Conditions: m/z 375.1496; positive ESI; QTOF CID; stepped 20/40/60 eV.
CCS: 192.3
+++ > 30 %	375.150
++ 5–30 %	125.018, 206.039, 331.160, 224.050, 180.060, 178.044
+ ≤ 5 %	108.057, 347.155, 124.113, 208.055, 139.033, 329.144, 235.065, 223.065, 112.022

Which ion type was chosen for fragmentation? [M+H]+. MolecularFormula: C18H22N4O3S. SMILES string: C1CCC2C(C1)CC(C(=O)O)N2C(=O)c1sc(-c2cnn(C)c2)nc1C.
